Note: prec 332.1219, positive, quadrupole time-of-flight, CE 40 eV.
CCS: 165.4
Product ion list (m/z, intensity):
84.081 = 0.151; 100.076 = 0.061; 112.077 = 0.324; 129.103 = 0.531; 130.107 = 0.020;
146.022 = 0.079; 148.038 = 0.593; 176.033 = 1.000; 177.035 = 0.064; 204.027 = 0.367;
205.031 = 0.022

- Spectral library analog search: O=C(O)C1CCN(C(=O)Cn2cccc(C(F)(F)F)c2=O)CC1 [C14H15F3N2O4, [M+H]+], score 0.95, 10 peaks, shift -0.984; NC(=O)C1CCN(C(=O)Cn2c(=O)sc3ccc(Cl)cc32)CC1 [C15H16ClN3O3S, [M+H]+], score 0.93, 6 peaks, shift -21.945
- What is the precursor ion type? [M+H]+
- Neutral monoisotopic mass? 331.1144
- Which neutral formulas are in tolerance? C9H22N3O8P (+0.5 ppm), C14H16F3N3O3 (+0.7 ppm), C14H19ClF5N (+6.1 ppm); 57 CHNOPSFCl formulas within 10 ppm
- Formula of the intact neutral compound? C14H16F3N3O3
- Which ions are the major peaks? 204.027 C8H5F3NO2+, 176.033 C7H5F3NO+, 148.038 C6H5F3N+, 129.103 C6H13N2O+, 112.077 C6H10NO+
- What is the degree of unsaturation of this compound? 7
- Connectivity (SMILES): NC(=O)C1CCCN(C(=O)Cn2cc(C(F)(F)F)ccc2=O)C1
